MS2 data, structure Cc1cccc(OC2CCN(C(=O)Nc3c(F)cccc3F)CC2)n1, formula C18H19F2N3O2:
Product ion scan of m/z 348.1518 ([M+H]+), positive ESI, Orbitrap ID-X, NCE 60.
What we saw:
**LARGE (30-100%)** 67.0539 [C5H7+],84.0804 [C5H10N+],110.0596 [C6H8NO+]
**MEDIUM (5-30%)** 55.0540 [C4H7+],56.0492 [C3H6N+]
**SMALL (0-5%)** 42.0337 [C2H4N+],65.0383 [C5H5+],92.0491 [C6H6N+],128.0300 [C6H4F2N+]
